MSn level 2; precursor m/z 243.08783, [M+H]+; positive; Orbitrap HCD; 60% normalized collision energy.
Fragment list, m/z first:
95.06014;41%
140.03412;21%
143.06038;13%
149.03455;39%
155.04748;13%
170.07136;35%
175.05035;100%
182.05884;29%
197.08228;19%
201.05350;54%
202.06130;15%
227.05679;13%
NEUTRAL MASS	242.0804
PRECURSOR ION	C12H11N4O2+
FRAGMENTS	227.05679 C11H7N4O2+; 197.08228 C11H9N4+
NEUTRAL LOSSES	CH2O2 (formic acid (or H2O + CO)) to 197.08228
FORMULA	C12H10N4O2
RDBE	10
GROUPS	carboxylic acid; pyridine; imidazole; pyrazole
SMILES	Cn1cc(-c2cn3ccc(C(=O)O)cc3n2)cn1
NAME	2-(1-methyl-1H-pyrazol-4-yl)imidazo[1,2-a]pyridine-7-carboxylic acid
